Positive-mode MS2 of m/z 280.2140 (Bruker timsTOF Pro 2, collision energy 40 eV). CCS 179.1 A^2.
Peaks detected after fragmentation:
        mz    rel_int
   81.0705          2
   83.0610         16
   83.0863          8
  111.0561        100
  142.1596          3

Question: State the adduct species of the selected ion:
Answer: [M+H]+
Question: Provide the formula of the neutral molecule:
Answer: C14H25N5O
Question: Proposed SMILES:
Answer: NCCn1cc(C(=O)NCCCC2CCCCC2)nn1
